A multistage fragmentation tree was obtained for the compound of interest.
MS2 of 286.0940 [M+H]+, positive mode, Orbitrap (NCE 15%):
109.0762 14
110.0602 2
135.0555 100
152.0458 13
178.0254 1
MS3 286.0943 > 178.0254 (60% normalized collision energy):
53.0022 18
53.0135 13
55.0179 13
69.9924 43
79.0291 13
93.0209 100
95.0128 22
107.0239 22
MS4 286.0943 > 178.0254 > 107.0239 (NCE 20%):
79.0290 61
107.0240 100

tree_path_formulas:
C13H12N5O3+ -(C6H8N2)-> C7H4N3O3+ -(C2HNO2)-> C5H3N2O+
Proposed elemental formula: C13H11N5O3. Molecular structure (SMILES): O=C(NCc1ccccn1)Nc1nnc(-c2ccco2)o1.
